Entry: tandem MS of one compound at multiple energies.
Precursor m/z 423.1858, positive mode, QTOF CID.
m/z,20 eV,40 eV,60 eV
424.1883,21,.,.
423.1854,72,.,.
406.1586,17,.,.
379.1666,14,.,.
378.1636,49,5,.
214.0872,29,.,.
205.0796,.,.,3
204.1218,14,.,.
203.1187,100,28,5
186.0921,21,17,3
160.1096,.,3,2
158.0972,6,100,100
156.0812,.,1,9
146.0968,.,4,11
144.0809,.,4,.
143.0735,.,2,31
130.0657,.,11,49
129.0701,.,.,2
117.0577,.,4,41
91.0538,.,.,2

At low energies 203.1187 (C12H15N2O+) dominates the spectrum; 158.0972 (C11H12N+) does so at high energies.
adduct: [M+H]+
fragments: 406.1586 C23H24N3O2S+, 378.1636 C22H24N3OS+, 214.0872 C13H12NO2+, 203.1187 C12H15N2O+, 186.0921 C12H12NO+, 158.0972 C11H12N+, 146.0968 C10H12N+, 143.0735 C10H9N+
formula: C23H26N4O2S
smiles: CC1CC(C(N)=O)c2ccccc2N1CC(=O)Nc1sc2c(c1C#N)CCCCC2
